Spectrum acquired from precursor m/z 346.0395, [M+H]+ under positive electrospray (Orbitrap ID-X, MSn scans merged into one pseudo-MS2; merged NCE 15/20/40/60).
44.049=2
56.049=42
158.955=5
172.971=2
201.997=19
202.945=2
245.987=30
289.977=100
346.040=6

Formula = C12H16BrN3O4
Smiles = CC(C)(C)OC(=O)N1CCn2c(nc(Br)c2C(=O)O)C1
